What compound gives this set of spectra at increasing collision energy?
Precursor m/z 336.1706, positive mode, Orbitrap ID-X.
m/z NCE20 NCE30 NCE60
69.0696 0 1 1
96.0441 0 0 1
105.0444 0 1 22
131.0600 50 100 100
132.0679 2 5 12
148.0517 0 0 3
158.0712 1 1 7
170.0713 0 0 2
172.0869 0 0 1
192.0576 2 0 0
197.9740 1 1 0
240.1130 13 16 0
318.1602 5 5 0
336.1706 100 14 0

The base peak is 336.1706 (C20H22N3O2+) when the collision energy is low and 131.0600 (C8H7N2+) when it is high.
The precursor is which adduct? [M+H]+. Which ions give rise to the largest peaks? 240.1130 C14H14N3O+, 132.0679 C8H8N2+, 131.0600 C8H7N2+. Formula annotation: C20H21N3O2. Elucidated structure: O=C(Nc1cccc(OCc2cn3ccccc3n2)c1)C1CCCC1.
